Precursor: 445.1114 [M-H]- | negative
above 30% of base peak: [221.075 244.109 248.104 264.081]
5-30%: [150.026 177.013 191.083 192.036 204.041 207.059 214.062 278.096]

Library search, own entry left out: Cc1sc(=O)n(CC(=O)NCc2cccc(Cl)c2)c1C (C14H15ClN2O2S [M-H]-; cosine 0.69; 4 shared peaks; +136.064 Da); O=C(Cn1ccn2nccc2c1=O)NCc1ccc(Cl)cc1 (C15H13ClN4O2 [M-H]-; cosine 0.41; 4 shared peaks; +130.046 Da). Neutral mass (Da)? 446.1179. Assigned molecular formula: C21H23ClN4O3S. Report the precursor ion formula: C21H22ClN4O3S-. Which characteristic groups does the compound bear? amide, thioether, benzene ring, pyridine, pyrimidine, aryl chloride. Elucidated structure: CCCc1cnc2c(c1SCC(=O)NCc1ccccc1Cl)c(=O)n(C)c(=O)n2C. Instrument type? Orbitrap ID-X, MSn scans merged into one pseudo-MS2. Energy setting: stepped or merged NCE 20/30/40/60.
